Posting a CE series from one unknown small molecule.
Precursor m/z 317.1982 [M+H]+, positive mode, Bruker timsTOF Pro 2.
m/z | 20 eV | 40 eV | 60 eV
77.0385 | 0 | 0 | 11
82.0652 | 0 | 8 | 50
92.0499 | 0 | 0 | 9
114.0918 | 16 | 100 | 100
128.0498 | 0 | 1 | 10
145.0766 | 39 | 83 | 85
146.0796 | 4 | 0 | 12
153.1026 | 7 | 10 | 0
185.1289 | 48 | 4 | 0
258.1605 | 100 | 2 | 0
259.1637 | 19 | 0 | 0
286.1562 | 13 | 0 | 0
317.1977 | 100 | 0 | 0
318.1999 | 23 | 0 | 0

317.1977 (C17H25N4O2+) dominates at low energy and 114.0918 (C6H12NO+) at high energy.
Q: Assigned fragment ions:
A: 286.1562 C16H20N3O2+; 258.1605 C15H20N3O+; 185.1289 C9H17N2O2+; 153.1026 C8H13N2O+; 145.0766 C9H9N2+; 114.0918 C6H12NO+; 82.0652 C5H8N+; 77.0385 C6H5+
Q: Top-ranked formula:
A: C17H24N4O2
Q: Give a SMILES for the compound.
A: CNC(=O)C1(COC)CCCN1Cc1nc2ccccc2n1C
